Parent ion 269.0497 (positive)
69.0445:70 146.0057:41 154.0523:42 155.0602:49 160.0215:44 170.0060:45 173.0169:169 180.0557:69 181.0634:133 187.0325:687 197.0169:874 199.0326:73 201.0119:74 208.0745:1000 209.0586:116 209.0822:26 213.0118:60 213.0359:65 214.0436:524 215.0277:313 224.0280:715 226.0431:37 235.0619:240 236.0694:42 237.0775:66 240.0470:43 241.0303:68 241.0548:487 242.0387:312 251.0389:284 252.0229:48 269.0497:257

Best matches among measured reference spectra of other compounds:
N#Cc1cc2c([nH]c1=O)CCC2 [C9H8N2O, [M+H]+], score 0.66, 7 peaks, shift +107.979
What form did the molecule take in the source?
[M+H]+
What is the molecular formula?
C13H8N4OS
Annotate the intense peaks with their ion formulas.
251.0389 C13H7N4S+; 241.0548 C12H9N4S+; 224.0280 C12H6N3S+
What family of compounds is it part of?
Organoheterocyclic compounds > Benzothiazoles
Proposed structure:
O=C1Nc2ccc3ncsc3c2C1=Cc1cnc[nH]1
MS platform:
Orbitrap ID-X
CE:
60% (normalized)
